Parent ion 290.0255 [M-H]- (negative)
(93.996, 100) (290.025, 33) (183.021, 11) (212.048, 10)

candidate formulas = C13H5N7S (+0.2 ppm), C11H14ClNO4S (-1.5 ppm), C8H8F2N5O3P (-1.7 ppm); 28 CHNOPSFCl formulas within 5 ppm
formula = C11H14ClNO4S
groups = carboxylic acid; sulfonamide; benzene ring; aryl chloride
smiles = CS(=O)(=O)NCC(Cc1ccc(Cl)cc1)C(=O)O
name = 2-[(4-chlorophenyl)methyl]-3-methanesulfonamidopropanoic acid
instrument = Orbitrap ID-X
collision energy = 20% (normalized)
